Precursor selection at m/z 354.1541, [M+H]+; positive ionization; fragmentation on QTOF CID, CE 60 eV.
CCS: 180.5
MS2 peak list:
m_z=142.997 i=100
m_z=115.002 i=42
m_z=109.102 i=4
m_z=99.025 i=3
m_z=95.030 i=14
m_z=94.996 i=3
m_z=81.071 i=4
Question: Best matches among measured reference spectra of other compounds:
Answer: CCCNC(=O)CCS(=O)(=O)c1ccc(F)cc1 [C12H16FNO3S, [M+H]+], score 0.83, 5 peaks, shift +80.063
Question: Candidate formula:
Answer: C18H24FNO3S
Question: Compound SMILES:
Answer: O=S(=O)(CC(C)C(=O)NCCC1=CCCCC1)c1ccc(F)cc1
